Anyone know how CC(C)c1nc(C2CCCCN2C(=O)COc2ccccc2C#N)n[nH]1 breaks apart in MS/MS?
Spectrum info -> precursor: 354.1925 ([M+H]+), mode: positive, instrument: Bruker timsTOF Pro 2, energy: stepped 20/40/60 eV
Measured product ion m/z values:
>30%: [178.134 [C10H16N3+], 354.194 [C19H24N5O2+]]
5-30%: [84.081 [C5H10N+], 96.081 [C6H10N+], 112.087 [C5H10N3+], 125.093, 132.045 [C8H6NO+], 164.119 [C9H14N3+]]
